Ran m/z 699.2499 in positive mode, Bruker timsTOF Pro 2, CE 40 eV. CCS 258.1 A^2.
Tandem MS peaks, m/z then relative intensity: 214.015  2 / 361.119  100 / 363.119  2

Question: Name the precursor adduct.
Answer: [2M+Na]+
Question: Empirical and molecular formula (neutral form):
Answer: C16H22N2O4S
Question: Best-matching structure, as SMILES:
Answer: CC1CN(S(=O)(=O)N2CCCC(C(=O)O)C2)Cc2ccccc21
Question: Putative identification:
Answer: 1-[(4-methyl-1,2,3,4-tetrahydroisoquinolin-2-yl)sulfonyl]piperidine-3-carboxylic acid
